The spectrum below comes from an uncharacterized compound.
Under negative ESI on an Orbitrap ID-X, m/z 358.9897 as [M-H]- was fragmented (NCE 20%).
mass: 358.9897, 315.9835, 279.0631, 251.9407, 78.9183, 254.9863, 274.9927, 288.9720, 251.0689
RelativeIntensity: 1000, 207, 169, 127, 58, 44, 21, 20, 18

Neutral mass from [M-H]-: 358.9897 + 1.0073 = 359.9970 Da.
Elemental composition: C13H9BrN6O2, -0.2 ppm, RDBE 12.
Main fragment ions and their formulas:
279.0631 C13H7N6O2-, loss of hydrogen bromide (BrH)
78.9183 Br-, loss of C13H8N6O2; bromide
The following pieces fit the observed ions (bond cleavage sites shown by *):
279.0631 *c1cc(-c2nc(-c3cnn(C)c3)no2)c2[nH]c(=O)[nH]c2c1
Record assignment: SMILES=Cn1cc(-c2noc(-c3cc(Br)cc4[nH]c(=O)[nH]c34)n2)cn1; formula=C13H9BrN6O2
